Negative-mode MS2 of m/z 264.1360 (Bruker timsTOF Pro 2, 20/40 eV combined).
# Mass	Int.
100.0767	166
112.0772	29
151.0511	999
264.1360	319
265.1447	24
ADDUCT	[M-H]-
FORMULA	C13H19N3O3
SMILES	CCCNC(=O)CCNC(=O)c1ccc(OC)nc1
